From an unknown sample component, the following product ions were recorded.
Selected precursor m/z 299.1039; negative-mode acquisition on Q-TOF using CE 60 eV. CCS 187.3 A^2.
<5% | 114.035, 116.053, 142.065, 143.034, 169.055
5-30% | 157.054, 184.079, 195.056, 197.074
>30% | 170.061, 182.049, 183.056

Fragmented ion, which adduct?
[M-H]-
What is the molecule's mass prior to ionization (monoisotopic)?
300.1110
Give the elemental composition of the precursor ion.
C16H15N2O4-
Which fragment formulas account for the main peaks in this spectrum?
183.056 C11H7N2O-; 182.049 C11H6N2O-; 157.054 C10H7NO-
m/z 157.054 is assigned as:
C10H7NO-
Composition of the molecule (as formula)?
C16H16N2O4
Rings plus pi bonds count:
10
What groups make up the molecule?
carboxylic acid; amide; methoxy; benzene ring; pyridine
Proposed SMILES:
c1(OC)ccc2nc(C(=O)N(CC(=O)O)C3CC3)ccc2c1
